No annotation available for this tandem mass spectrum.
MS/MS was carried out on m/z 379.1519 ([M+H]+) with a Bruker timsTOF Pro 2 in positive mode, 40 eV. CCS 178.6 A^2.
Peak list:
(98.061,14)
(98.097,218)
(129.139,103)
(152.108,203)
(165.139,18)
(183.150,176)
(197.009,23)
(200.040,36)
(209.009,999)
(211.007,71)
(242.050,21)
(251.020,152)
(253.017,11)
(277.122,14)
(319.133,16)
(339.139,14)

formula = C16H22ClF3N4O
name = 3-{[3-chloro-5-(trifluoromethyl)pyridin-2-yl]amino}-1-{3-[(methylamino)methyl]piperidin-1-yl}propan-1-one
smiles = CNCC1CCCN(C(=O)CCNc2ncc(C(F)(F)F)cc2Cl)C1
